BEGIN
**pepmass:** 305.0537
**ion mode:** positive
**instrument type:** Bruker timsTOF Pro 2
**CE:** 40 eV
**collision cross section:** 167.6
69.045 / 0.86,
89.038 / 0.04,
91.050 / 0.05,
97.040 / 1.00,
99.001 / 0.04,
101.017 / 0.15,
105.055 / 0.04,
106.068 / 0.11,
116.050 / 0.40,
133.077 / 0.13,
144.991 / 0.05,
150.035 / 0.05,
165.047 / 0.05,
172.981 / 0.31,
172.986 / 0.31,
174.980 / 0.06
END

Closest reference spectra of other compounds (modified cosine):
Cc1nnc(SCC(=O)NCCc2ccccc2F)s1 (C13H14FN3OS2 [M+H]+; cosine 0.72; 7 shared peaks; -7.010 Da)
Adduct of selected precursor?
[M+H]+
So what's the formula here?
C13H12N4OS2
Main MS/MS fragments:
144.991 C4H5N2S2+; 133.077 C8H9N2+; 101.017 C3H5N2S+
Identify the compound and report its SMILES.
Cc1nnc(SCc2nc(-c3ccccc3C)no2)s1
